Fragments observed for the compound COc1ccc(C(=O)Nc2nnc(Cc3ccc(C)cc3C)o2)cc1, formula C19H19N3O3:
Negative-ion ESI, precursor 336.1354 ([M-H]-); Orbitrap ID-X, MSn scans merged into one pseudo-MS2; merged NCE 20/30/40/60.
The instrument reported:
strong (>30%): 117.0221 [C7H3NO-] 160.0276 175.0509
medium (5-30%): 40.0065 [CN2-] 41.9984 [CNO-] 63.0113 88.0193 [C6H2N-] 89.0271 [C6H3N-] 187.0874 [C11H11N2O-] 336.1344 [C19H18N3O3-]
